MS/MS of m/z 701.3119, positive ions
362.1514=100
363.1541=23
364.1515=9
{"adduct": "[2M+Na]+", "formula": "C16H25N3O3S", "precursor_ion": "C32H50N6NaO6S2+", "instrument": "Bruker timsTOF Pro 2", "collision_energy": "40 eV", "ccs": "274.1"}
